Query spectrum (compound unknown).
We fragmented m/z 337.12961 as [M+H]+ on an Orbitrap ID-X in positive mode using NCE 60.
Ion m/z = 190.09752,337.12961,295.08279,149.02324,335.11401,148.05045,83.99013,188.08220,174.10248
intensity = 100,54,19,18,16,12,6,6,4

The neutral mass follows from [M+H]+ as 337.12961 - 1.0073 = 336.1223 Da.
34 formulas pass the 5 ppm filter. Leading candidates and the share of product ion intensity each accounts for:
C9H18FN8O3P -0.1 ppm, 96%
C18H16N4O3 +0.3 ppm, 96%
C11H16N10OS -1.8 ppm, 90%
C13H17ClN8O +2.8 ppm, 96%
Coverage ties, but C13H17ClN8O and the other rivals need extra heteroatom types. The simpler C18H16N4O3 is right (+0.3 ppm; RDBE 13).
Explaining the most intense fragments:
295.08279 C15H11N4O3+, loss of C3H6
148.05045 C7H6N3O+, loss of C11H11NO2
Bond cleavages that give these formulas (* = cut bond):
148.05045 *c1cc(-c2noc(*)n2)ccn1
Our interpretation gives 4-[5-(2H-1,3-BENZODIOXOL-5-YL)-1,2,4-OXADIAZOL-3-YL]-2-(PYRROLIDIN-1-YL)PYRIDINE (C18H16N4O3): c1cc(-c2noc(-c3ccc4c(c3)OCO4)n2)cc(N2CCCC2)n1
